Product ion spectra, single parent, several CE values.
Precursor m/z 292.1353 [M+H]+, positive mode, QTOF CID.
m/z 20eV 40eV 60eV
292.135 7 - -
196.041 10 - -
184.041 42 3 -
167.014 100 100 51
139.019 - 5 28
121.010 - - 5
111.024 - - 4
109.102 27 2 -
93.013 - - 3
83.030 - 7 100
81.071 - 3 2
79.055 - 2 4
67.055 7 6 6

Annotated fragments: 196.041 C9H7FNO3+; 184.041 C8H7FNO3+; 167.014 C8H4FO3+; 139.019 C7H4FO2+; 109.102 C8H13+. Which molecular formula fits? C16H18FNO3. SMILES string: O=C(O)c1ccc(C(=O)NCCCC2C=CCC2)c(F)c1.
